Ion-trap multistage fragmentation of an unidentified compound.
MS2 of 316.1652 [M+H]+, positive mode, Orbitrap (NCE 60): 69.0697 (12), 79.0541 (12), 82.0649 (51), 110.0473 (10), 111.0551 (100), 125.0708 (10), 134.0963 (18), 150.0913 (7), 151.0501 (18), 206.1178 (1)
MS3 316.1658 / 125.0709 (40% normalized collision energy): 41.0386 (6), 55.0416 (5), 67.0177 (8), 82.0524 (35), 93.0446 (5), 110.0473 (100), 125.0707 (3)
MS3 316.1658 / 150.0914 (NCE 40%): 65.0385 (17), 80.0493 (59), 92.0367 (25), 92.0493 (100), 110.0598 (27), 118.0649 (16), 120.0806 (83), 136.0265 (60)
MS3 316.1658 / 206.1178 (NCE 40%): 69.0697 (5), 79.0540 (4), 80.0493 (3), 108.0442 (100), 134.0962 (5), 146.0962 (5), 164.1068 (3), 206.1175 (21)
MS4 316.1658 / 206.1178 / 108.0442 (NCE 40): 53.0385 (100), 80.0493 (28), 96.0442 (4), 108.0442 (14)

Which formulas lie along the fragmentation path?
C17H22N3O3+, minus C11H13NO2 gives C6H9N2O+
C17H22N3O3+, minus C8H10N2O2 gives C9H12NO+
1. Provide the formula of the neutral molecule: C17H21N3O3
2. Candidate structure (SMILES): COc1ncccc1NC(=O)CC1(n2cccc2)CCOCC1
3. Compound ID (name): EiM08-38832
